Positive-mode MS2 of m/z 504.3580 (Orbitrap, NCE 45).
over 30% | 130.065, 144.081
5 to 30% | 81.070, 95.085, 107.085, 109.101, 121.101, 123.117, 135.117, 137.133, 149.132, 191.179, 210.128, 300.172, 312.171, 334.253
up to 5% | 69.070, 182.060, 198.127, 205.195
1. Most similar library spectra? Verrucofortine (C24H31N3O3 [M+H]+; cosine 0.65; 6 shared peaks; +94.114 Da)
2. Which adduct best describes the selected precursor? [M+H]+
3. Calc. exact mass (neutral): 503.3512
4. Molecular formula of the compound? C32H45N3O2
5. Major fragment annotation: 334.253 C24H32N+; 144.081 C10H10N+; 130.065 C9H8N+
6. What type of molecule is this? Organoheterocyclic compounds > Indoles and derivatives > Pyrroloindoles
7. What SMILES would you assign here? CC(C)CC1NC(=O)C2CC34CC5C6(C)CCCC(C)(C)C6CCC5(C)N(c5ccccc53)C4N2C1=O
